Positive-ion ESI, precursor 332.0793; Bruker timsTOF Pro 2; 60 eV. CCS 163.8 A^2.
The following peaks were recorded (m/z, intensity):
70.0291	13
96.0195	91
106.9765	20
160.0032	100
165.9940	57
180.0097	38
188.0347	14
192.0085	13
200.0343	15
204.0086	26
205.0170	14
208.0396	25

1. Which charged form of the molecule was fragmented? [M+H]+
2. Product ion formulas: 208.0396 C8H9F3NS+; 205.0170 C8H5N4OS+; 204.0086 C8H5F3NS+; 200.0343 C9H8F2NS+; 180.0097 C6H5F3NS+; 165.9940 C5H3F3NS+; 160.0032 C6H4F2NS+; 96.0195 C3H2N3O+
3. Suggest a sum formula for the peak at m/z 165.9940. C5H3F3NS+
4. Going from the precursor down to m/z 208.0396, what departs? C4H4N4O
5. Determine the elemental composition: C12H12F3N5OS
6. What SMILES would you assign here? O=C(c1c[nH]nn1)N1CCCC(c2nc(C(F)(F)F)cs2)C1
